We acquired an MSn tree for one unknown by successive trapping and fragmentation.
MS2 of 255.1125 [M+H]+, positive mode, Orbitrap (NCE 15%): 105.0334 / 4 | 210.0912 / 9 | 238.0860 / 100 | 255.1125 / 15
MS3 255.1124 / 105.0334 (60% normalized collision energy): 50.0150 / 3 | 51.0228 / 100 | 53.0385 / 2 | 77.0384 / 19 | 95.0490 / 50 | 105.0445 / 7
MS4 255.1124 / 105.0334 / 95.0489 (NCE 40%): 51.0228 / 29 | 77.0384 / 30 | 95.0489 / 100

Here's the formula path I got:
C15H15N2O2+, minus C8H10N2O gives C7H5O+
- Which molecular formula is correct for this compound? C15H14N2O2
- To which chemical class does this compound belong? Benzene and substituted derivatives / Benzophenones
- What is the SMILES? NC(=O)Cc1cccc(C(=O)c2ccccc2)c1N
- What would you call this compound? Nepafenac
